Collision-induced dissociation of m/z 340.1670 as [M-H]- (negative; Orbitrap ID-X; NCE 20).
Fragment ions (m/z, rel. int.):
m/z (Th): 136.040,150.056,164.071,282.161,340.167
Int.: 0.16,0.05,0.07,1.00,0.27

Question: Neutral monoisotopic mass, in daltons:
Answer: 341.1739
Question: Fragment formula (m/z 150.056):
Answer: C8H8NO2-
Question: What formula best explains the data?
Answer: C19H23N3O3
Question: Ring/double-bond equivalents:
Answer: 10
Question: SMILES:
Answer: Cc1cccc(OCC(=O)NCCCNC(=O)c2ccc(C)nc2)c1
